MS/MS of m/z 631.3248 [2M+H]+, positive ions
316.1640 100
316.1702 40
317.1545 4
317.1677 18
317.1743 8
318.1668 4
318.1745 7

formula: C17H21N3O3
precursor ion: C34H43N6O6+
fragments: 316.1640 C17H22N3O3+
instrument: Bruker timsTOF Pro 2
collision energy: 20 eV
ccs: 266.9
